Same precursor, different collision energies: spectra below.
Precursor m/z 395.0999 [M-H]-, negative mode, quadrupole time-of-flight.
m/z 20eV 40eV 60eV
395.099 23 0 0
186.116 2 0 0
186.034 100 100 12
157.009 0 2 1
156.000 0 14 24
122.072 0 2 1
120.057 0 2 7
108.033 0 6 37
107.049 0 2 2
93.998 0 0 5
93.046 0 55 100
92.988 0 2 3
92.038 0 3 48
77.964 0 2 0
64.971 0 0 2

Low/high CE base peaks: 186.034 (C6H8N3O2S-) / 93.046 (C5H5N2-).
Q: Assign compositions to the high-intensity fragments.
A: 186.034 C6H8N3O2S-, 93.046 C5H5N2-, 92.038 C5H4N2-
Q: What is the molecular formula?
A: C17H18F2N4O3S
Q: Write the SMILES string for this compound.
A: CNS(=O)(=O)c1ccc(NC(=O)NCC2(c3ccc(F)cc3F)CC2)nc1
Q: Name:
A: 3-{[1-(2,4-difluorophenyl)cyclopropyl]methyl}-1-[5-(methylsulfamoyl)pyridin-2-yl]urea
